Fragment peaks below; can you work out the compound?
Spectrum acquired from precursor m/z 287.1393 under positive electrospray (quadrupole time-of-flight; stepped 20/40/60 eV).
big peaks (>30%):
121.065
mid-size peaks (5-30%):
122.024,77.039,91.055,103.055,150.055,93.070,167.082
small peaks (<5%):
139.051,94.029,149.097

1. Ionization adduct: [M+H]+
2. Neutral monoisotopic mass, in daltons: 286.1317
3. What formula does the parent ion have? C16H19N2O3+
4. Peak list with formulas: 167.082 C8H11N2O2+; 150.055 C8H8NO2+; 122.024 C6H4NO2+; 121.065 C8H9O+; 103.055 C8H7+; 93.070 C7H9+; 91.055 C7H7+; 77.039 C6H5+
5. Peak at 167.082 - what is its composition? C8H11N2O2+
6. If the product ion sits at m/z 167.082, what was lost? C8H8O
7. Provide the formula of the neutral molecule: C16H18N2O3
8. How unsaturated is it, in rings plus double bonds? 9
9. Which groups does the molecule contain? amide, pyridine, furan
10. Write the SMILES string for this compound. CCOc1ncccc1C(=O)NC1CCCc2occc21
